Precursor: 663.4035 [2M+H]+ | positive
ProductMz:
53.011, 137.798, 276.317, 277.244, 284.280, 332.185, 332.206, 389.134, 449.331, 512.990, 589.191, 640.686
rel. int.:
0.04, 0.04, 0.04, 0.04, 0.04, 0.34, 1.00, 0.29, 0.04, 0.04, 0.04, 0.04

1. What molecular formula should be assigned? C15H24F3N5
2. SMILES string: CC1(C)CN(CC(F)(F)F)CCN1Cc1nnc(C2CC2)n1C
3. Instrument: Bruker timsTOF Pro 2
4. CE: 40 eV
5. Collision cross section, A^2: 250.8
